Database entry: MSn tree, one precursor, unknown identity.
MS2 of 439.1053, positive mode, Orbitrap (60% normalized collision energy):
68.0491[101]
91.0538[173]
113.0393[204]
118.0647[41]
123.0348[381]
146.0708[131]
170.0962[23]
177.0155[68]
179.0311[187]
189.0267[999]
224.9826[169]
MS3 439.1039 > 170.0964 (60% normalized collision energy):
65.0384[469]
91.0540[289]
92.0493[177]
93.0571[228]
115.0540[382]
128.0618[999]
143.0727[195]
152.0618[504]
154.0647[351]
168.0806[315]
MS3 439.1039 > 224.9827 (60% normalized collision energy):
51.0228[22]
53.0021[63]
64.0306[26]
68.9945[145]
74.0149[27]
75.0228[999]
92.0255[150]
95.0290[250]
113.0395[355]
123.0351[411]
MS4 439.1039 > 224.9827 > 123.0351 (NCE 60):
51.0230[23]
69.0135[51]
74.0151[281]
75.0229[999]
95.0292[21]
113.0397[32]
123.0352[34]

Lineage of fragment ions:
C19H18F3N4O3S+ -(C12H14N4)-> C7H4F3O3S+
Q: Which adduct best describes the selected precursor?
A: [M+H]+
Q: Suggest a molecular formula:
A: C19H17F3N4O3S
Q: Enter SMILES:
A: C(F)(F)(F)Oc1ccc(S(=O)(=O)N2CCC(n3cc(-c4ccccc4)nn3)C2)cc1
